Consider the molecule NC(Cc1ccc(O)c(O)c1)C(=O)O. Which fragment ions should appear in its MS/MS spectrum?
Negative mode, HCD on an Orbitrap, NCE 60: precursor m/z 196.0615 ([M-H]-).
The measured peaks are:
135.044 100 C8H7O2-
109.029 71 C6H5O2-
134.037 61 C8H6O2-
122.036 26 C7H6O2-
74.024 19 C2H4NO2-
107.050 17 C7H7O-
72.008 13 C2H2NO2-
123.044 11 C7H7O2-
108.021 9 C6H4O2-
